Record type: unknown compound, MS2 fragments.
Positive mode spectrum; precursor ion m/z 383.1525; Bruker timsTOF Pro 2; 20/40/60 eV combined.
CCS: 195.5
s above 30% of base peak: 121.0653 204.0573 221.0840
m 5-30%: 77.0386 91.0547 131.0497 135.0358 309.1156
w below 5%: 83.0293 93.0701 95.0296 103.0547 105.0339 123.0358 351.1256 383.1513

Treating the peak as [M+H]+ leaves a neutral of 383.1525 - 1.0073 = 382.1452 Da.
Accurate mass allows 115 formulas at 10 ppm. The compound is C20H19FN4O3 (+2.9 ppm, 13 rings plus double bonds).
Working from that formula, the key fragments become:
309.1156 C17H14FN4O+, loss of C3H6O2
221.0840 C10H10FN4O+, loss of C10H10O2
204.0573 C10H7FN3O+, loss of C10H13NO2
131.0497 C9H7O+, loss of C11H13FN4O2
121.0653 C8H9O+, loss of C12H11FN4O2
103.0547 C8H7+, loss of C12H13FN4O3
95.0296 C6H4F+, loss of C14H16N4O3
91.0547 C7H7+, loss of C13H13FN4O3; benzyl/tropylium
77.0386 C6H5+, loss of C14H15FN4O3; phenyl
Compound: COC(=O)CC(NC(=O)c1nc(C)n(-c2ccc(F)cc2)n1)c1ccccc1; Formula: C20H19FN4O3
